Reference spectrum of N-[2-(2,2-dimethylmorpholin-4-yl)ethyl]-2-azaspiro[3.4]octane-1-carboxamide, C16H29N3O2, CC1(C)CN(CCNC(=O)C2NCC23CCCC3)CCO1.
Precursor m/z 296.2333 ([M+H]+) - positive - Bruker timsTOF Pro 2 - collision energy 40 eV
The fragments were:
72.045 112 C3H6NO+
79.054 94 C6H7+
81.070 38 C6H9+
99.056 110 C4H7N2O+
109.065 58 C7H9O+
110.097 999 C7H12N+
136.076 41 C8H10NO+
142.123 154 C8H16NO+
152.108 214 C9H14NO+
164.107 33 C10H14NO+
166.123 41 C10H16NO+
181.134 137 C10H17N2O+
CCS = 171.4
